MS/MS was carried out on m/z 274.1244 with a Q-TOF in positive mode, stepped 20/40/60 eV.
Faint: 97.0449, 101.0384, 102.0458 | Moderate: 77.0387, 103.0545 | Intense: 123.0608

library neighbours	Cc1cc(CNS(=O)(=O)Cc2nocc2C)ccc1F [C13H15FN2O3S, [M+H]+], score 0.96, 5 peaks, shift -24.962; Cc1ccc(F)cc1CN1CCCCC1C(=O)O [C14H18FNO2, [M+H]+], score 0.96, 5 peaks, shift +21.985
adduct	[M+H]+
formula	C16H16FNO2
fragments	123.0608 C8H8F+, 103.0545 C8H7+, 77.0387 C6H5+
smiles	Cc1cc(CNCc2ccc(C(=O)O)cc2)ccc1F
